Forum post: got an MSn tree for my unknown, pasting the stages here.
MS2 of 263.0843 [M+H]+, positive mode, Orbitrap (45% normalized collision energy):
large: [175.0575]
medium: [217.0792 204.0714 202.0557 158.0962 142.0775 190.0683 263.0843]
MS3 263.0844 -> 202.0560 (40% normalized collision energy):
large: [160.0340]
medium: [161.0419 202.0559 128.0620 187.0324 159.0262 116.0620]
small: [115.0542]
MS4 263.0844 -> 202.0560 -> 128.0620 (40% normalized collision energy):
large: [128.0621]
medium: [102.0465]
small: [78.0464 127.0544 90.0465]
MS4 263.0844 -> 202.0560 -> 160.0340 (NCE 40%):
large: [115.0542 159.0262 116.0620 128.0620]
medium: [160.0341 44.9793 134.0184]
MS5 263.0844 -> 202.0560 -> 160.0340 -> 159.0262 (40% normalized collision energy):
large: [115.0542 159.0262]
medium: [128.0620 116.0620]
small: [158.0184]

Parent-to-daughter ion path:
C13H15N2O2S+ -(C2H5O2)-> C11H10N2S+ -(CH2N2)-> C10H8S+ -(H)-> C10H7S+
formula	C13H14N2O2S
smiles	Cc1ccc(-c2nc(N)sc2CC(=O)O)cc1C
